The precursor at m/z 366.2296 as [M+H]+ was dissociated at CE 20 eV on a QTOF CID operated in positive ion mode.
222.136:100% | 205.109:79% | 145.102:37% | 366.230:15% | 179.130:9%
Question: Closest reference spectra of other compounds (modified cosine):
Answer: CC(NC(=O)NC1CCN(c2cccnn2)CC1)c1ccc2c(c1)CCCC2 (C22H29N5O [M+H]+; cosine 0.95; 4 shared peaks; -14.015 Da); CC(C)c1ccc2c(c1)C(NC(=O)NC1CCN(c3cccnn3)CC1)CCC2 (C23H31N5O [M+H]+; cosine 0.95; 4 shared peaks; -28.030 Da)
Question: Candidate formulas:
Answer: C21H27N5O (+2.1 ppm), C13H31N7O3S (+3.9 ppm), C18H37ClNO2P (-7.4 ppm), C19H37Cl2NO (-7.9 ppm), C13H28FN7O4 (+10.0 ppm); 24 CHNOPSFCl formulas within 10 ppm
Question: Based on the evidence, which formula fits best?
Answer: C21H27N5O
Question: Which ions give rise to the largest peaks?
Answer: 222.136 C10H16N5O+; 205.109 C10H13N4O+; 179.130 C9H15N4+; 145.102 C11H13+
Question: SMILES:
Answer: Cc1ccc2c(c1)C(NC(=O)NC1CCN(c3cccnn3)CC1)CCC2
